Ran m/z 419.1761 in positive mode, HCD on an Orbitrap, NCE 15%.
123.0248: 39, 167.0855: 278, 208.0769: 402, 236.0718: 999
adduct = [M+H]+
candidate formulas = C25H23FN2O3 (-1.1 ppm), C16H25F2N6O3P (-1.3 ppm), C20H23F5N2O2 (+2.0 ppm), C14H26ClF3N6O3 (-4.5 ppm); 78 CHNOPSFCl formulas within 5 ppm
formula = C25H23FN2O3
smiles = O=C(NCc1ccc(-c2ccccc2)cc1)C1CC(O)CN1C(=O)c1ccc(F)cc1
